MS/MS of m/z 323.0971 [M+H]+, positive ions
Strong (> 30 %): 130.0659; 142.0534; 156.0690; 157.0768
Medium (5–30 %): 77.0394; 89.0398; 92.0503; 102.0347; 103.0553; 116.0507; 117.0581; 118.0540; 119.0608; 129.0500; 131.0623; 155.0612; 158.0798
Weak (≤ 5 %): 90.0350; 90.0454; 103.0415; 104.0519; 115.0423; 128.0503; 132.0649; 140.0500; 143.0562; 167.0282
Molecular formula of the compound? C17H14N4OS. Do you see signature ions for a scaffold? 77.0394 = phenyl. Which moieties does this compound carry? benzene ring; thiophene; pyrimidine. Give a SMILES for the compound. Cc1nc2ccccc2nc1Cn1cnc2c(C)csc2c1=O. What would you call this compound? 7-methyl-3-[(3-methylquinoxalin-2-yl)methyl]-3H,4H-thieno[3,2-d]pyrimidin-4-one. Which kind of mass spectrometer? Bruker timsTOF Pro 2. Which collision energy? 60 eV. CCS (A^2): 175.6.
